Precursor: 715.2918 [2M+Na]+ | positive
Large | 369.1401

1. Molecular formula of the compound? C16H21F3N2O3
2. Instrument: Bruker timsTOF Pro 2
3. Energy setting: 20 eV
4. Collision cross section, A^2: 245.2
